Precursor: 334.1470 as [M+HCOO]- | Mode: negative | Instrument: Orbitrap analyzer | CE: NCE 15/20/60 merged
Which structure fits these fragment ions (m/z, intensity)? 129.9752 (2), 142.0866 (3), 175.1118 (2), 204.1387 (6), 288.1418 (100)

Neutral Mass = 289.1489
Formula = C14H21F2NO3
Fragments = 288.1418 C14H20F2NO3-, 204.1387 C13H18NO-
Smiles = O=C(O)CC1CCN(C(=O)C2CCC(F)(F)CC2)CC1
Name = 2-[1-(4,4-difluorocyclohexanecarbonyl)piperidin-4-yl]acetic acid
